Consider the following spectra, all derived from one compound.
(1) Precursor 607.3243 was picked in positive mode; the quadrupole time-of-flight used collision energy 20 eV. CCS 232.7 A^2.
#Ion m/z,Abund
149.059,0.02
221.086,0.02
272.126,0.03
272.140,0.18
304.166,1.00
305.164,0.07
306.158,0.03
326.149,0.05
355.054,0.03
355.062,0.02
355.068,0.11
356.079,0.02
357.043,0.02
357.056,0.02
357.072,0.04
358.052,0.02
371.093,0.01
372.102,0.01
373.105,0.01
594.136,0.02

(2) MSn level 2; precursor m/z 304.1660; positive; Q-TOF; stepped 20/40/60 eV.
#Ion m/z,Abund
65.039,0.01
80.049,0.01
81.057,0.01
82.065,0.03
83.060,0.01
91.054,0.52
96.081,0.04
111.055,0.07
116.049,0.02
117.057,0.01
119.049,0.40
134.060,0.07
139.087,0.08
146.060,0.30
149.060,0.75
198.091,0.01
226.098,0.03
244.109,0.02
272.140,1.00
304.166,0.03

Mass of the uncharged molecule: 303.1585 from 607.3243 as [2M+H]+; 303.1587 from 304.1660 as [M+H]+.
Question: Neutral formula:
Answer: C16H21N3O3
Question: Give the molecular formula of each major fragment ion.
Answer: from the [2M+H]+ precursor, 304.166 C16H22N3O3+; 272.140 C15H18N3O2+; 272.126 C16H18NO3+
Question: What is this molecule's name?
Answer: (3aR,7aS)-5-[2-(methoxymethyl)benzoyl]-1-methyl-octahydro-1H-imidazo[4,5-c]pyridin-2-one
Question: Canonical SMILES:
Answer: COCc1ccccc1C(=O)N1CCC2C(C1)NC(=O)N2C
